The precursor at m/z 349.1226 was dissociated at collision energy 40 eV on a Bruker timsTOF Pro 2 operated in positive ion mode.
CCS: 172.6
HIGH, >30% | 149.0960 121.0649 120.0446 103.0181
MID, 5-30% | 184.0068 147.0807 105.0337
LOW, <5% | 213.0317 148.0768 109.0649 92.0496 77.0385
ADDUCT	[M+H]+
FORMULA	C17H20N2O4S
SMILES	CCOc1ccc(CNS(=O)(=O)c2ccc(C(N)=O)cc2)cc1C
NAME	4-{[(4-ethoxy-3-methylphenyl)methyl]sulfamoyl}benzamide
